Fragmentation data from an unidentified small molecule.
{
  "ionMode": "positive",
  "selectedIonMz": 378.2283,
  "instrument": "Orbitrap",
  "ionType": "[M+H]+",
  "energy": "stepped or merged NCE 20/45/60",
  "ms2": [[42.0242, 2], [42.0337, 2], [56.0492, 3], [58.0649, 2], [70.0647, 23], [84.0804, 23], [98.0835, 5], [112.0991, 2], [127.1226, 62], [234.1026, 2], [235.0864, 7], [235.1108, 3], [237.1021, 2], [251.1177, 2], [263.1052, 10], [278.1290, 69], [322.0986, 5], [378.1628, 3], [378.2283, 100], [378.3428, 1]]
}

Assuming [M+H]+, what neutral mass results? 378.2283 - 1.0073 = 377.2210 Da.
Of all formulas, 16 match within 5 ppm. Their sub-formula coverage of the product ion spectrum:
C14H31N7O3S +0.3 ppm, 97%
C14H28F5N5O -1.0 ppm, 91%
C22H27N5O -1.4 ppm, 97%
Equal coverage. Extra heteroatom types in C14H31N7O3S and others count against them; C22H27N5O stands (-1.4 ppm, RDBE 12).
The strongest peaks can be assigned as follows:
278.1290 C17H16N3O+, loss of C5H12N2
263.1052 C16H13N3O+, loss of C6H15N2
235.0864 C15H11N2O+, loss of C7H17N3
127.1226 C7H15N2+, loss of C15H13N3O
98.0835 C5H10N2+, loss of C17H18N3O
84.0804 C5H10N+, loss of C17H18N4O
70.0647 C4H8N+, loss of C18H20N4O
Which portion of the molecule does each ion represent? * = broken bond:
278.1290 *CCNc1nc(-c2ccc(OC)cc2)nc2ccccc12
263.1052 *CNc1nc(-c2ccc(OC)cc2)nc2ccccc12
235.0864 *c1nc(-c2ccc(OC)cc2)nc2ccccc12
127.1226 *CCN1CCN(C)CC1
The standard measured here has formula C22H27N5O and structure COc1ccc(-c2nc(NCCN3CCN(C)CC3)c3ccccc3n2)cc1.
